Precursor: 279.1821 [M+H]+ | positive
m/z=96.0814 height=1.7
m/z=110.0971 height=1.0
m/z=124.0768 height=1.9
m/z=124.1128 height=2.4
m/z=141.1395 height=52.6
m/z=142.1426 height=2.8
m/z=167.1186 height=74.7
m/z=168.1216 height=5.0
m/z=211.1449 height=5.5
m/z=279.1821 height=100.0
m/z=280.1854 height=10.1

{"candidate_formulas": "C14H22N4O2 (+2.0 ppm), C13H27ClN2O2 (-4.6 ppm), C9H23ClN8 (+5.0 ppm); 7 CHNOPSFCl formulas within 10 ppm", "formula": "C14H22N4O2", "fragments": "167.1186 C9H15N2O+; 141.1395 C8H17N2+", "smiles": "Cc1cc(CNC(=O)N2CCC3CCN(C)CC32)on1", "instrument": "Bruker timsTOF Pro 2", "collision_energy": "20 eV", "ccs": "166.0"}
